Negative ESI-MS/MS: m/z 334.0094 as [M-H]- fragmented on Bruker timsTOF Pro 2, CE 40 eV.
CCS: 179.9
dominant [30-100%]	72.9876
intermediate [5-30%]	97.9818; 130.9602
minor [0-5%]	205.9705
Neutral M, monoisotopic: 335.0147
Formula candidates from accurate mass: C14H7F2N3O3S (-2.8 ppm), C9H11ClN5O5P (-5.8 ppm), C12H9N5O3S2 (+6.0 ppm), C14H10NO7P (-8.4 ppm), C10H6F4N5O2P (-8.5 ppm); 99 CHNOPSFCl formulas within 10 ppm
Suggest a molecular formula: C12H9N5O3S2
Major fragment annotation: 97.9818 C2N3S-
Rings/DBs: 11
Detected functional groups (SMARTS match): thioether, benzene ring
Name: 5-({[3-(1,3-dioxaindan-5-yl)-1,2,4-oxadiazol-5-yl]methyl}sulfanyl)-1,3,4-thiadiazol-2-amine
Top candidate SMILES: c1(N)nnc(SCc2nc(-c3ccc4c(c3)OCO4)no2)s1
